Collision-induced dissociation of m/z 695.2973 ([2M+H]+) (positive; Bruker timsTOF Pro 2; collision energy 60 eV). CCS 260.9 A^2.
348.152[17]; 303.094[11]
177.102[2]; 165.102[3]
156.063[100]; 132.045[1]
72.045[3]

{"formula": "C18H19F2N3O2", "fragments": "348.152 C18H20F2N3O2+; 303.094 C16H13F2N2O2+", "groups": "amide; aniline nitrogen; benzene ring; aryl fluoride", "smiles": "CN(C)C(=O)c1ccc(NC(=O)CN(C)c2c(F)cccc2F)cc1"}
